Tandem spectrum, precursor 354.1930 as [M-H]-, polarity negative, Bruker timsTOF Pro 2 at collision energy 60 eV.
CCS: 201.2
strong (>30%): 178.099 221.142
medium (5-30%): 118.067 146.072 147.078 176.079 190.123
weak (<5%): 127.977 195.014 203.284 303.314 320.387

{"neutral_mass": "355.2008", "precursor_ion": "C19H24N5O2-", "fragments": "221.142 C11H17N4O-; 178.099 C9H12N3O-; 146.072 C8H8N3-", "formula": "C19H25N5O2", "rdbe": "10", "groups": "amide; methoxy; pyrrolidine", "smiles": "COCc1n[nH]c(C2CN(C(=O)c3[nH]ccc3C3CC3)CC2C2CC2)n1"}
